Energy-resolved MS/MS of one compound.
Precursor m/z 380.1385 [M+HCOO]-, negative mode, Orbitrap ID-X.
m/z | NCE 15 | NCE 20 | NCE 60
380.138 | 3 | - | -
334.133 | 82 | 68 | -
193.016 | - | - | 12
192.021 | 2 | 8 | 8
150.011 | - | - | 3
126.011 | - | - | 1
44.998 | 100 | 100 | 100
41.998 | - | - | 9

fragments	334.133 C17H21ClN3O2-
formula	C17H22ClN3O2
smiles	C1(NC(=O)N2CCCC(C)C2)CC(=O)N(c2ccc(Cl)cc2)C1
